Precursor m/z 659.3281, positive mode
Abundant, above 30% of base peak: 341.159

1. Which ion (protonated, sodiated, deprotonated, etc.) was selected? [2M+Na]+
2. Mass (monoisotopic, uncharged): 318.1692
3. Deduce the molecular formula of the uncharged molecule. C16H22N4O3
4. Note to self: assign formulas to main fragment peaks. 341.159 C16H22N4NaO3+
5. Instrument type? Bruker timsTOF Pro 2
6. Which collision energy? 40 eV
7. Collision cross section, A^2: 259.2
